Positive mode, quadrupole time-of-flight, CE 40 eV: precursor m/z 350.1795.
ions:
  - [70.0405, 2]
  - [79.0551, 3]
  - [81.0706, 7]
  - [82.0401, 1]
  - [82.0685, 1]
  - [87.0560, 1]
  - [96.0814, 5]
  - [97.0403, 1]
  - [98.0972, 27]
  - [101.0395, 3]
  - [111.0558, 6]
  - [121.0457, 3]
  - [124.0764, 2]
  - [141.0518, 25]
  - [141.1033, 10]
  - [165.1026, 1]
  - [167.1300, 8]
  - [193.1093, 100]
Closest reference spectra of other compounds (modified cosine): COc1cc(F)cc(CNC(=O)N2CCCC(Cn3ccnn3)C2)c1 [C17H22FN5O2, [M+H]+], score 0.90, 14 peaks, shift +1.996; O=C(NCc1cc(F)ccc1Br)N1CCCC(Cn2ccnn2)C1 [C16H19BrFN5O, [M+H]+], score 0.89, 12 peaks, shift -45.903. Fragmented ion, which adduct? [M+H]+. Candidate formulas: C17H21F2N5O (+2.3 ppm), C20H20FN5 (+5.6 ppm), C14H27F4NO2S (+6.8 ppm); 36 CHNOPSFCl formulas within 10 ppm. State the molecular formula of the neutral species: C17H21F2N5O. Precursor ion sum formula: C17H22F2N5O+. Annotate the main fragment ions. 193.1093 C9H13N4O+; 141.1033 C7H13N2O+; 141.0518 C8H7F2+; 98.0972 C6H12N+; 81.0706 C6H9+. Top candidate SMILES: CC(NC(=O)N1CCCC(Cn2ccnn2)C1)c1cccc(F)c1F. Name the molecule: N-[1-(2,3-difluorophenyl)ethyl]-3-[(1H-1,2,3-triazol-1-yl)methyl]piperidine-1-carboxamide.
